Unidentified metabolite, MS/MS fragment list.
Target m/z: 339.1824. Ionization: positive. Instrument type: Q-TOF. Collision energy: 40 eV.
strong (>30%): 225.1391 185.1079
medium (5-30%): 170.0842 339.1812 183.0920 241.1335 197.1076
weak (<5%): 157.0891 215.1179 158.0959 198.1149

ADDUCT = [M+H]+
FORMULA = C19H22N4O2
SMILES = Cc1cnc2c(C)cccc2c1N1CC(O)C(Oc2cnn(C)c2)C1
